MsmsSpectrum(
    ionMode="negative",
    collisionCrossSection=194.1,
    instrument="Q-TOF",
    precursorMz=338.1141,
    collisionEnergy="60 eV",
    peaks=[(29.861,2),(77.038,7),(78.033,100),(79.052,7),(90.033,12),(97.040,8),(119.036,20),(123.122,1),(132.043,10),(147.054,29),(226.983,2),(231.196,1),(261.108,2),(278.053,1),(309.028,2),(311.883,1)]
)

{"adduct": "[M-H]-", "formula": "C18H17N3O4", "smiles": "c1(C(=O)NC2CCN(Cc3ccccc3)C2=O)ccc(C(=O)O)nc1"}
